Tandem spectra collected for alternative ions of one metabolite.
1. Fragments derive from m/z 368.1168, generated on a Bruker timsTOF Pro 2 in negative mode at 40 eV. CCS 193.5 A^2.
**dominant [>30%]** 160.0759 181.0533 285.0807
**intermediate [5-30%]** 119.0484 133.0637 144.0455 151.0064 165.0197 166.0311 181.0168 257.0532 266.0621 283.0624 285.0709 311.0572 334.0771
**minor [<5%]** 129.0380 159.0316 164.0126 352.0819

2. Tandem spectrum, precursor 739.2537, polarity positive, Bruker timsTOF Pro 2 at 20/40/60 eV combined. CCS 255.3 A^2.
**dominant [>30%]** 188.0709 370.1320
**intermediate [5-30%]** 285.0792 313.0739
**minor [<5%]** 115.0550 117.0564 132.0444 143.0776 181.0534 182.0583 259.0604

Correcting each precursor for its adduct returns 369.1241 from 368.1168 as [M-H]-; 369.1232 from 739.2537 as [2M+H]+.
1. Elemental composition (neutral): C20H20ClN3O2
2. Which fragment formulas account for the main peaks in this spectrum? from the [2M+H]+ precursor, 370.1320 C20H21ClN3O2+; 313.0739 C17H14ClN2O2+; 285.0792 C16H14ClN2O+; 188.0709 C11H10NO2+
3. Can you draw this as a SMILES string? CN1CCN(C(=O)c2cccc(C(=O)NC3CC3)c2)c2cc(Cl)ccc21
